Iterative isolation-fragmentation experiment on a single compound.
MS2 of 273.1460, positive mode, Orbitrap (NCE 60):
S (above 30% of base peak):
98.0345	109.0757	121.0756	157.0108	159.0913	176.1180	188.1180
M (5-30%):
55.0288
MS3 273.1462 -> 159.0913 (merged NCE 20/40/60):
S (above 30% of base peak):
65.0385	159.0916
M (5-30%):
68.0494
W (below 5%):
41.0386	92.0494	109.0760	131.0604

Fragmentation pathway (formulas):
C13H17N6O+ -(C3H6N4O)-> C10H11N2+
Adduct: [M+H]+
Formula: C13H16N6O
Smiles: O=c1[nH]nc(CNc2nc(C3CC3)nc3c2CCC3)[nH]1
